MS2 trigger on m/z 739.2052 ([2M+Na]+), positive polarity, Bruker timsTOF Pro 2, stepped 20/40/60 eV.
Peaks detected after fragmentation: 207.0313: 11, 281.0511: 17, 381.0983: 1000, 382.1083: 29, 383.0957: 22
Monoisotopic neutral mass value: 358.1075. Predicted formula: C15H17F3N4OS. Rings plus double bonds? 8.
